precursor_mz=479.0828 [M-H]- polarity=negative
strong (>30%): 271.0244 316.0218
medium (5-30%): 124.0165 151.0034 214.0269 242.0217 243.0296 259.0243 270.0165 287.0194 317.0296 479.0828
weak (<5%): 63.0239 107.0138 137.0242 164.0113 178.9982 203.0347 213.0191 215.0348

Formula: C21H20O13
Fragments: 316.0218 C15H8O8-, 287.0194 C14H7O7-, 271.0244 C14H7O6-
Diagnostic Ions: 151.0034 = flavonoid A-ring RDA ion (1,3A-)
Class: Phenylpropanoids and polyketides > Flavonoids > Flavonoid glycosides
Smiles: O=c1c(OC2OC(CO)C(O)C(O)C2O)c(-c2cc(O)c(O)c(O)c2)oc2cc(O)cc(O)c12
Name: myricetin-3-O-hexoside
Instrument: Orbitrap ID-X, MSn scans merged into one pseudo-MS2
Collision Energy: merged NCE 20/40/45/60
